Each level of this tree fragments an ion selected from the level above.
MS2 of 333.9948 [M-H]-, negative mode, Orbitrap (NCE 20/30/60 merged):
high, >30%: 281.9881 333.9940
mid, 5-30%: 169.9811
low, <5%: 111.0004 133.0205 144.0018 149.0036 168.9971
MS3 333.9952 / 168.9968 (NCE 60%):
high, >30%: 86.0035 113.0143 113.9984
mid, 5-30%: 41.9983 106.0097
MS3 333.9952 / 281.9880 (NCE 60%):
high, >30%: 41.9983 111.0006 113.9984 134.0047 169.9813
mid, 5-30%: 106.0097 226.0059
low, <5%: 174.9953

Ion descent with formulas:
C15H7Cl2FN3O-, minus C8H4ClNO gives C7H3ClFN2-
Deduce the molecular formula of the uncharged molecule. C15H8Cl2FN3O. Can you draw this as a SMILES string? N#CC(=NNc1ccc(F)c(Cl)c1)C(=O)c1ccc(Cl)cc1. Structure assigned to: SC99.
